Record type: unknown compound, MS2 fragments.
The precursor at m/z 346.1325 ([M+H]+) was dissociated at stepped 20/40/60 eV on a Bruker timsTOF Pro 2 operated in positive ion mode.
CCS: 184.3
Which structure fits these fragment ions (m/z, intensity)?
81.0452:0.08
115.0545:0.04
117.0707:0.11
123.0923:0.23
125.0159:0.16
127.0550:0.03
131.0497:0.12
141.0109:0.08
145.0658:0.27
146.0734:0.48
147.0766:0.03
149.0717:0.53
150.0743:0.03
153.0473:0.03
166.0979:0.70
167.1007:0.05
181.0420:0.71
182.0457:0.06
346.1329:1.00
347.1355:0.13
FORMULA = C18H20ClN3O2
SMILES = O=C(NC1CCCOc2c(Cl)cccc21)c1cnn2c1CCCC2
